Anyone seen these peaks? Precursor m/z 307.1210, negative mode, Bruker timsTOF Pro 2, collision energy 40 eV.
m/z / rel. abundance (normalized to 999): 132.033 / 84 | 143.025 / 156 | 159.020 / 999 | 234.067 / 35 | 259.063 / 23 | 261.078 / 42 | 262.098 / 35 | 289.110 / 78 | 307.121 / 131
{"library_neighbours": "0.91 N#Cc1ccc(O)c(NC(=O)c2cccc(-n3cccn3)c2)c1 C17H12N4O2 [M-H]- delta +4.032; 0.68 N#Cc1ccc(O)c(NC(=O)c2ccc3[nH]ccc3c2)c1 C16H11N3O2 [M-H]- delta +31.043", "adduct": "[M-H]-", "candidate_formulas": "C16H21ClN2O2 (-2.9 ppm), C17H16N4O2 (+3.1 ppm), C13H21FO7 (+3.7 ppm), C12H14F2N8 (-8.7 ppm); 36 CHNOPSFCl formulas within 10 ppm", "formula": "C17H16N4O2", "smiles": "N#Cc1ccc(O)c(NC(=O)c2ccc(N3CCCC3)nc2)c1"}
